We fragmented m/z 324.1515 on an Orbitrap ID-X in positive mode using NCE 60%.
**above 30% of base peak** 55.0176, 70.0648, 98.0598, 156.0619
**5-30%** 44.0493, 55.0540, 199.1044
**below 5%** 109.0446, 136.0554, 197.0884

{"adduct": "[M+H]+", "precursor_ion": "C16H20F2N3O2+", "diagnostic_ions": "109.0446 = fluorobenzyl", "formula": "C16H19F2N3O2", "smiles": "O=C1CCCC(C(=O)N2CCN(c3cccc(F)c3F)CC2)N1"}
